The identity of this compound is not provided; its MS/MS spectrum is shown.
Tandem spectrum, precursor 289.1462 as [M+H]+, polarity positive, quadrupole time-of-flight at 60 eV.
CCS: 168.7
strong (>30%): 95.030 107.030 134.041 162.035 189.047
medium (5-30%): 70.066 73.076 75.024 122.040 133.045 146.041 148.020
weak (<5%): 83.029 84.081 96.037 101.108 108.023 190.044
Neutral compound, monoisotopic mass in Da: 288.1386. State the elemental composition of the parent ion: C15H18FN4O+. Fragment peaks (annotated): 189.047 C10H6FN2O+; 95.030 C6H4F+; 70.066 C4H8N+. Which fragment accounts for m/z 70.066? C4H8N+. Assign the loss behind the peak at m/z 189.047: C5H12N2. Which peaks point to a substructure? 70.066 = pyrrolinium (proline/pyrrolidine immonium). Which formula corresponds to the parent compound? C15H17FN4O. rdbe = 9. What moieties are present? amide, secondary amine, benzene ring, pyrrolidine, pyrazole, aryl fluoride. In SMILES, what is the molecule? CN(C(=O)c1c[nH]nc1-c1ccc(F)cc1)C1CCNC1.
